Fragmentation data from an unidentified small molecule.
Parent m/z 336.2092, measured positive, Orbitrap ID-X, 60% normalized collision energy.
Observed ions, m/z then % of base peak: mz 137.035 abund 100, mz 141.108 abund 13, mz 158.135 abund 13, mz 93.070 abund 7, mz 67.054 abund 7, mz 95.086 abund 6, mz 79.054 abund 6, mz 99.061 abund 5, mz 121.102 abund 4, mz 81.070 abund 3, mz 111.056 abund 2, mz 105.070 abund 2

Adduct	[M+H]+
Neutral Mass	335.2009
Precursor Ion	C18H27FN3O2+
Fragments	158.135 C9H17FN+, 141.108 C9H14F+, 137.035 C6H5N2O2+
Formula	C18H26FN3O2
Rdbe	7
Groups	urea, pyridine, piperidine, pyrrolidine
Smiles	CC(C)Oc1cnccc1NC(=O)N1C2CCC1CC(CCF)C2
